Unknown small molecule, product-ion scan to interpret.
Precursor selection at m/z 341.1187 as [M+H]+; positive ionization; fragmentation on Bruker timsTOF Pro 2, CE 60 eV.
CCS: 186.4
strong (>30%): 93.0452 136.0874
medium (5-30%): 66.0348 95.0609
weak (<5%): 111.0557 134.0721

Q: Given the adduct [M+H]+, what is the neutral mass? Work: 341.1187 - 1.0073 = 340.1114 Da.
Accurate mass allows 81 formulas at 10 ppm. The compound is C16H16N6OS (+2.3 ppm, 12 rings plus double bonds).
My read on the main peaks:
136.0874 C7H10N3+, loss of C9H7N3OS
95.0609 C5H7N2+, loss of C11H10N4OS
93.0452 C5H5N2+, loss of C11H12N4OS
Explained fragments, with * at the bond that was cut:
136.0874 *CN(C)Cc1cnccn1
95.0609 *Cc1cnccn1
93.0452 *Cc1cnccn1
The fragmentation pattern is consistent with CN(Cc1cnccn1)Cc1nnc(C(=O)Nc2ccccc2)s1, formula C16H16N6OS.
